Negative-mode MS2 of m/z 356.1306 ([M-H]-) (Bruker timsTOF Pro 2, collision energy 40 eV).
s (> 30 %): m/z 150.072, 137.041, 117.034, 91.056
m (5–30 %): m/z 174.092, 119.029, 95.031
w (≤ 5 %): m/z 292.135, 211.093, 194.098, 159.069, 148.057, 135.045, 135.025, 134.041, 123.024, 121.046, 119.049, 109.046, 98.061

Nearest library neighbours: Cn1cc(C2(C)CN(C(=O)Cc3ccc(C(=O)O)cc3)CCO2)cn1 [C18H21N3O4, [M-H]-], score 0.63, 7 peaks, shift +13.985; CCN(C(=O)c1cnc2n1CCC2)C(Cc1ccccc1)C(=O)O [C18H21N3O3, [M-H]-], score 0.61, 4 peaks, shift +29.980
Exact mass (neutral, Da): 357.1376
Possible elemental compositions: C20H20FNO4 (+0.7 ppm), C15H20F5NO3 (+4.3 ppm), C15H26F3NOS2 (-8.2 ppm); 68 CHNOPSFCl formulas within 10 ppm
Elemental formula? C20H20FNO4
Annotate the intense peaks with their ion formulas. 150.072 C9H9FN-; 137.041 C8H6FO-; 117.034 C8H5O-
Loss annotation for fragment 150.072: C11H10O4
Which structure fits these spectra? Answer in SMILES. O1C(C)CN(C(=O)Cc2ccc(C(=O)O)cc2)CC1c1ccc(F)cc1
